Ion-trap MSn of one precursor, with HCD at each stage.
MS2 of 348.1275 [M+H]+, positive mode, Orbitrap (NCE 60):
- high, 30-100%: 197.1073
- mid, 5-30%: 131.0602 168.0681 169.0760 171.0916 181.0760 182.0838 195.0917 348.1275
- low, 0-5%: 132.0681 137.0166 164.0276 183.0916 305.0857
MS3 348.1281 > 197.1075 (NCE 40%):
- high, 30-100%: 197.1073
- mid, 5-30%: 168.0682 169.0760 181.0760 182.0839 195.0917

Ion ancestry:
C19H18N5S+ -(C6H5N3S)-> C13H13N2+
Q: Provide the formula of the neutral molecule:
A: C19H17N5S
Q: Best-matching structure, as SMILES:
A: c1cnc2nc(C3CCN(c4nc5cnccc5s4)CC3)ccc2c1
